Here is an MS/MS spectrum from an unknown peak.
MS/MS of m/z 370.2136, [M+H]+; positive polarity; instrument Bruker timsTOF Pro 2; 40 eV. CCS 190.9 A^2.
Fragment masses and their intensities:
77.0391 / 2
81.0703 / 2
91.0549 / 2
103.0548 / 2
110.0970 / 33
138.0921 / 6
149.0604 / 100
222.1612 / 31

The [M+H]+ assignment implies a neutral mass of 370.2136 - 1.0073 = 369.2063 Da.
There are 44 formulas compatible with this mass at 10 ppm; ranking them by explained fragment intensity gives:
C18H28FN3O4 -0.2 ppm, 100%
C14H27N9OS +1.1 ppm, 100%
C19H32NO4P -1.5 ppm, 100%
C20H32ClNO3 -2.0 ppm, 100%
C21H27N3O3 +2.9 ppm, 100%
Tied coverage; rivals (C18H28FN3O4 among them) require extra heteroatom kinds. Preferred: C21H27N3O3, +2.9 ppm, RDBE 10.
Interpreting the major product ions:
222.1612 C12H20N3O+, loss of C9H8O2
149.0604 C9H9O2+, loss of C12H19N3O
138.0921 C8H12NO+, loss of C13H16N2O2
110.0970 C7H12N+, loss of C14H16N2O3
Fragmentation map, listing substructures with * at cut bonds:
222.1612 *N1CC2CCCC2(c2nc(C(C)C)no2)C1
149.0604 *C(=O)c1cc(CC)ccc1O
138.0921 *C(=O)N1CC2CCCC2(*)C1
110.0970 *N1CC2CCCC2(*)C1
Hence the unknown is CCc1ccc(O)c(C(=O)N2CC3CCCC3(c3nc(C(C)C)no3)C2)c1, corresponding to C21H27N3O3.
